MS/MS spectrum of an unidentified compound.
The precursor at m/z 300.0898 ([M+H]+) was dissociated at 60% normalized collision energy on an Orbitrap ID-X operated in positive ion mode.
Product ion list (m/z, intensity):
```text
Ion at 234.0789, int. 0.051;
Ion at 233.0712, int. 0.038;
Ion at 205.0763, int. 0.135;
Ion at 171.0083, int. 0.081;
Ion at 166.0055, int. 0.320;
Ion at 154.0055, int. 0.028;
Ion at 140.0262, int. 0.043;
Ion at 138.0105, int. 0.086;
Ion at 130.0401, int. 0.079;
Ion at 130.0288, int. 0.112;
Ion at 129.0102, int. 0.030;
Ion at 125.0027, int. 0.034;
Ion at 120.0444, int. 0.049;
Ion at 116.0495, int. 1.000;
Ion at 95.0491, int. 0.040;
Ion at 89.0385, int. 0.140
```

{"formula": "C16H14ClN3O", "smiles": "CNC(=O)c1cc(Cl)ccc1NCc1ccc(C#N)cc1"}
